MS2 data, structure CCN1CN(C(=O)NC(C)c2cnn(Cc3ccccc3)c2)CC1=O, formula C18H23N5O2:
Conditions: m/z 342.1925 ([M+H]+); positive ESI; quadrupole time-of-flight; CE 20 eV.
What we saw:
w (below 5%): m/z 184.108 [C8H14N3O2+] / 120.081
m (5-30%): m/z 159.092 [C10H11N2+] / 205.134 / 95.061 [C5H7N2+] / 191.082 / 113.072 [C5H9N2O+]
s (above 30% of base peak): m/z 342.193 [C18H24N5O2+] / 91.055 [C7H7+] / 185.108 [C12H13N2+] / 115.087 [C5H11N2O+] / 228.114 [C13H14N3O+]
CCS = 193.6
